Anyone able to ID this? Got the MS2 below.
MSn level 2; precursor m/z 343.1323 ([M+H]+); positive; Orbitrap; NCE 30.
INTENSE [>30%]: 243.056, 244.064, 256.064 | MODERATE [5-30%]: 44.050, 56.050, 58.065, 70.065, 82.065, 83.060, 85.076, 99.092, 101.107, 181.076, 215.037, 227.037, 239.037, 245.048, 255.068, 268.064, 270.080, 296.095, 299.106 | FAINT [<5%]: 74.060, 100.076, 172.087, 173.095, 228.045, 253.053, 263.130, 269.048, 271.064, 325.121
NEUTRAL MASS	342.1247
PRECURSOR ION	C18H20ClN4O+
FRAGMENTS	256.064 C14H11ClN3+, 244.064 C13H11ClN3+, 227.037 C13H8ClN2+, 99.092 C5H11N2+, 85.076 C4H9N2+
FORMULA	C18H19ClN4O
RDBE	11
CLASS	Organoheterocyclic compounds > Benzodiazepines > Dibenzodiazepines
GROUPS	aniline nitrogen, benzene ring, piperazine, aryl chloride
SMILES	C[N+]1([O-])CCN(C2=Nc3cc(Cl)ccc3Nc3ccccc32)CC1
NAME	Clozapine N-oxide
